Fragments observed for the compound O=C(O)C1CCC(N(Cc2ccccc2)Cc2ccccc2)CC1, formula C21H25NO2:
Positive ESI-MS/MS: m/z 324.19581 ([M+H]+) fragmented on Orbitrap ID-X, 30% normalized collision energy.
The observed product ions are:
Peak m/z	I [%]	Ion
91.05382	100	C7H7+
198.12744	28	C14H16N+
324.19562	21	C21H26NO2+
181.10107	18	C14H13+
81.06930	14	C6H9+
